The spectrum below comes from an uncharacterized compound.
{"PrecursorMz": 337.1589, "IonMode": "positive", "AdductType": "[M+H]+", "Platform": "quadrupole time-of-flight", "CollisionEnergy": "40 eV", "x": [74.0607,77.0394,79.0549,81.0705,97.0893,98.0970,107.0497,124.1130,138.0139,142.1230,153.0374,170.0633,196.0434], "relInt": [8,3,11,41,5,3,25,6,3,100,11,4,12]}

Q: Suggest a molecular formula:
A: C17H24N2O3S
Q: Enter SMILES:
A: CS(=O)c1ccc(CNC(=O)N2CCOC3(CCCC3)C2)cc1
